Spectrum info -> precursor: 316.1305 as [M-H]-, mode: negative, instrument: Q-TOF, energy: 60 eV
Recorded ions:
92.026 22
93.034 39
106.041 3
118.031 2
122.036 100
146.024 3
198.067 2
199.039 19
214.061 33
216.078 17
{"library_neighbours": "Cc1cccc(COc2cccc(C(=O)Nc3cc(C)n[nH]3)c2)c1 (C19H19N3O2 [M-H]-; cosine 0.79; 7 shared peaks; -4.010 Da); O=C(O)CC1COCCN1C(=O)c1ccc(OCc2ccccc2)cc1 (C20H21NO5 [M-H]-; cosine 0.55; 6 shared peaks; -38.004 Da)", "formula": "C16H19N3O4", "precursor_ion": "C16H18N3O4-", "groups": "carboxylic acid; amide; benzene ring; pyrazole", "smiles": "Cc1cc(NC(=O)c2cccc(OCC(=O)O)c2)nn1C(C)C"}
